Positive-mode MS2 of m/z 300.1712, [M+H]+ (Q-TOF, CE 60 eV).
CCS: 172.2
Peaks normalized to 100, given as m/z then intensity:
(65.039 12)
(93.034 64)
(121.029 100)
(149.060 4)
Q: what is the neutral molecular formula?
C17H21N3O2
Which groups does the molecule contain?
amide; benzene ring; piperidine; pyrazole
What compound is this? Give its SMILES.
CCOc1ccc(C(=O)N2CCCC(c3ccn[nH]3)C2)cc1
